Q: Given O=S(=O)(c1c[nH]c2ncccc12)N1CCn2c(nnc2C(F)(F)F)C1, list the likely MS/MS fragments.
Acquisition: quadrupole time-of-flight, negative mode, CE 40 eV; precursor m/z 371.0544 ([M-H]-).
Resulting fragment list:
STRONG (over 30%)	116.038, 117.045
MEDIUM (5 to 30%)	132.033, 180.000, 371.054
WEAK (up to 5%)	115.030, 191.054, 222.034
